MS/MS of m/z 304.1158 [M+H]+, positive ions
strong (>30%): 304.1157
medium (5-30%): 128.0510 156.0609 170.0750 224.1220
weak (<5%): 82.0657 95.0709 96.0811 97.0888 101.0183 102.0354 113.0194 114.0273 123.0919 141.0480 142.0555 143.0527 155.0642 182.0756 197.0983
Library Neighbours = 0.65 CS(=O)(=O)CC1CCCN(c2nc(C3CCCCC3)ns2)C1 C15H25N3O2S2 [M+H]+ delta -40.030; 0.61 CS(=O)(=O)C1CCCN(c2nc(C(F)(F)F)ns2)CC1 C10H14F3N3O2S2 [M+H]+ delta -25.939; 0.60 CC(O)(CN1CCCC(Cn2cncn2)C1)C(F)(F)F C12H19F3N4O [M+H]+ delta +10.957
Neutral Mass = 303.1075
Formula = C12H21N3O2S2
Fragments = 224.1220 C11H18N3S+; 170.0750 C7H12N3S+; 155.0642 C7H11N2S+; 101.0183 C3H5N2S+; 97.0888 C6H11N+; 96.0811 C6H10N+; 82.0657 C5H8N+
Smiles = CCCc1nsc(N2CCCC(S(C)(=O)=O)CC2)n1
Name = 4-methanesulfonyl-1-(3-propyl-1,2,4-thiadiazol-5-yl)azepane
Instrument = Bruker timsTOF Pro 2
Collision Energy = 20/40/60 eV combined
Ccs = 163.9
